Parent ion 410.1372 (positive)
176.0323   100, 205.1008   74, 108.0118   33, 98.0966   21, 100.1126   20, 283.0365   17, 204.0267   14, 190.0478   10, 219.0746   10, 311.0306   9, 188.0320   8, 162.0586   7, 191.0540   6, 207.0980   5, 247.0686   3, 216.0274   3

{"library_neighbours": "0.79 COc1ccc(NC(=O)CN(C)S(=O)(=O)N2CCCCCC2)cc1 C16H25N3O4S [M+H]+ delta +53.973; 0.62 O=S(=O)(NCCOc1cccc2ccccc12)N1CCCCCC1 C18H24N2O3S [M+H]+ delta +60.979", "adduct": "[M+H]+", "formula": "C16H22F3N3O4S", "fragments": "205.1008 C8H17N2O2S+, 176.0323 C7H5F3NO+, 108.0118 C2H6NO2S+", "smiles": "CC1CCN(S(=O)(=O)N(C)CC(=O)Nc2ccc(OC(F)(F)F)cc2)CC1", "instrument": "Bruker timsTOF Pro 2", "collision_energy": "40 eV", "ccs": "191.6"}
